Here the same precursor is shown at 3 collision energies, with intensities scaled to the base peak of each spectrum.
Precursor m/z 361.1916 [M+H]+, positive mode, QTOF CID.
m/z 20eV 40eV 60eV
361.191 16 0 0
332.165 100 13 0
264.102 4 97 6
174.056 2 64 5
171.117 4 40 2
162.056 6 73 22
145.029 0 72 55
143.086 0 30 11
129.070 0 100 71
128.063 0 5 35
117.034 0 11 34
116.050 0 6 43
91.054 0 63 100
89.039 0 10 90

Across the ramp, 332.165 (C22H22NO2+) is the base peak at the low end and 91.054 (C7H7+) at the high end.
- Elemental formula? C23H24N2O2
- Give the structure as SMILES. c12ccccc1C(=O)NCC2C(=O)N1CC(c2ccccc2)C2CCCC21
